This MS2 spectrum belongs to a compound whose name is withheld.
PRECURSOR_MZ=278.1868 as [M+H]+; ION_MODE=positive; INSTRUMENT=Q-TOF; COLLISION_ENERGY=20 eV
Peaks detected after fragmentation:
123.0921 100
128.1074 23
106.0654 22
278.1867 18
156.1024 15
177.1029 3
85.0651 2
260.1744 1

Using [M+H]+, the arithmetic 278.1868 - 1.0073 gives 277.1795 Da for M.
Within 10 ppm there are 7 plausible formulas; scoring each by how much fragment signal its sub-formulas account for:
C8H23N9S -0.7 ppm, 60%
C15H23N3O2 +1.8 ppm, 99%
C12H24FN3O3 -2.3 ppm, 24%
C13H28NO3P -4.2 ppm, 24%
C8H20FN9O +7.4 ppm, 77%
Record: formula C15H23N3O2; mass accuracy +1.8 ppm; RDBE 6; chosen by fragment support.
Observed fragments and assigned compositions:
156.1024 C8H14NO2+, loss of C7H10N2
128.1074 C7H14NO+, loss of C8H10N2O
123.0921 C7H11N2+, loss of C8H13NO2
106.0654 C7H8N+, loss of C8H16N2O2
Fragment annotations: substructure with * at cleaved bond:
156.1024 *C(=O)C(C)NC(=O)C(C)(C)C
128.1074 *C(C)NC(=O)C(C)(C)C
123.0921 *NC(C)c1ccccn1
106.0654 *C(C)c1ccccn1
Structure: CC(NC(=O)C(C)(C)C)C(=O)NC(C)c1ccccn1 (C15H23N3O2).
